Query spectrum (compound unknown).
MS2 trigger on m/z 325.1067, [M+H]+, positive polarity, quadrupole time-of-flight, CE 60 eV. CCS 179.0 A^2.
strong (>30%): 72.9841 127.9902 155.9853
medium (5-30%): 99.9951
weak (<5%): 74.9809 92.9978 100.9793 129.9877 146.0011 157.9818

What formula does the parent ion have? C14H18ClN4O3+
Chemical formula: C14H17ClN4O3
Degrees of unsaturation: 8
Elucidated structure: c1nc(OCC)c(Cl)cc1C(=O)N(C)Cc1nc(CC)no1
